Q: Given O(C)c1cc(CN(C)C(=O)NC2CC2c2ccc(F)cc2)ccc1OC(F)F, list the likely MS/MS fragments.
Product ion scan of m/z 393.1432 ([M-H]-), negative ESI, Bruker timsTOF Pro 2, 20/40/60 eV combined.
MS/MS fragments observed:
|M/Z|I|annotation|
|-----|-----|-----|
|109.046|6|C7H6F-|
|148.056|7|C9H7FN-|
|158.019|9|C7H4F2O2-|
|173.042|21|C8H7F2O2-|
|176.052|57|C10H7FNO-|
|227.039|7||
|242.064|17|C11H10F2NO3-|
|254.065|15|C12H10F2NO3-|
|296.073|16||
|310.091|9|C18H13FNO3-|
|311.095|10|C18H14FNO3-|
|360.086|6|C19H13F3NO3-|
|361.093|23|C19H14F3NO3-|
|376.118|72|C20H17F3NO3-|
|393.144|100|C20H20F3N2O3-|
CCS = 190.0
